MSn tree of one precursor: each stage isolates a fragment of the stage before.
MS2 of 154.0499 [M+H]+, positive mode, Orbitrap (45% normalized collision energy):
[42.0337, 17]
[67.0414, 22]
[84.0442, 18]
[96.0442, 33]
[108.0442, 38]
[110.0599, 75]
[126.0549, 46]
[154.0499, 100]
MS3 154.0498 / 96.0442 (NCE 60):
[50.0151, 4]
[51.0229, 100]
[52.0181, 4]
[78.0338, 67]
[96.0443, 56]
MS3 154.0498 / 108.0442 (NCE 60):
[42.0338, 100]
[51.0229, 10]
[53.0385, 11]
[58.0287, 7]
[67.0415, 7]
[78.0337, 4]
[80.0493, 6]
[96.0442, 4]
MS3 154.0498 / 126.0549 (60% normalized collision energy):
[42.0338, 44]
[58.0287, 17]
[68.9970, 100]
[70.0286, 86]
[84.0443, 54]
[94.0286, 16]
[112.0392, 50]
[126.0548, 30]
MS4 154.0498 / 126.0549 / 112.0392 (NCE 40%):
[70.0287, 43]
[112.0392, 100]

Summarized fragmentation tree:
C7H8NO3+, minus C2H2O2 gives C5H6NO+
C7H8NO3+, minus CH2O2 gives C6H6NO+
C7H8NO3+, minus CO gives C6H8NO2+, minus CH2 gives C5H6NO2+
Best-fit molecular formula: C7H7NO3. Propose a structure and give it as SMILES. Cn1ccc(C(=O)O)cc1=O.
